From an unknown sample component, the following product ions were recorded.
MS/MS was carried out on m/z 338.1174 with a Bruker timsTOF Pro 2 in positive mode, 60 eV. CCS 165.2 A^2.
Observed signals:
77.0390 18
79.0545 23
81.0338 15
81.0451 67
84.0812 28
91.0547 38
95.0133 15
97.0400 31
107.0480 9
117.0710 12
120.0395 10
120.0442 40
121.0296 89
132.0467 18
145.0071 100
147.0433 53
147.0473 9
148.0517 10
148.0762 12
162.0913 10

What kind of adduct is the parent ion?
[M+H]+
Formula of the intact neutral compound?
C15H19N3O4S
Which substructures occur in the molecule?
sulfonamide, benzene ring, pyrazole
Give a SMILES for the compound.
CCN(CC1COc2ccccc2O1)S(=O)(=O)c1cnn(C)c1
